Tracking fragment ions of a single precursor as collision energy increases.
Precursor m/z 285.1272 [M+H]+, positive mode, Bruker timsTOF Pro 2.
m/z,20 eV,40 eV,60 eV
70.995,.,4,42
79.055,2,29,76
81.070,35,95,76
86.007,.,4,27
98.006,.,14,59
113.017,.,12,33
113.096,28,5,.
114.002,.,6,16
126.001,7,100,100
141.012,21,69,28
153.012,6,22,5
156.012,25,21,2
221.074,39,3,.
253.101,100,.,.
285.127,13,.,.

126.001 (C5H4NOS+) becomes the base peak at high energy, while 253.101 (C12H17N2O2S+) holds that role at low energy.
1. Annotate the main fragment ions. 253.101 C12H17N2O2S+; 221.074 C11H13N2OS+; 156.012 C6H6NO2S+; 153.012 C6H5N2OS+; 141.012 C5H5N2OS+; 126.001 C5H4NOS+; 114.002 C4H4NOS+; 113.096 C7H13O+
2. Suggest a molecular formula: C13H20N2O3S
3. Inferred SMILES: COCc1ncsc1C(=O)NC1CCCCC1OC
